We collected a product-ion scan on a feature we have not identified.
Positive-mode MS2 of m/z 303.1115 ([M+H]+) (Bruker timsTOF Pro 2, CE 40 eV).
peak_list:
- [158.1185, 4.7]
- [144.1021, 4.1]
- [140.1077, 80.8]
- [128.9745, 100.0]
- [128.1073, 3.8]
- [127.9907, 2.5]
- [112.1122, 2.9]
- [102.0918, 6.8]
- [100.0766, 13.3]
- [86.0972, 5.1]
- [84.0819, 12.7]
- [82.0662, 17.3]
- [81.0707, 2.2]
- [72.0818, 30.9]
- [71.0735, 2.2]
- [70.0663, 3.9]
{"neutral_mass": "302.1033", "precursor_ion": "C13H20ClN2O4+", "formula": "C13H19ClN2O4", "groups": "amide, alcohol, tertiary amine, morpholine, furan, aryl chloride", "smiles": "CC1COCC(CO)(CNC(=O)c2coc(Cl)c2)N1C"}
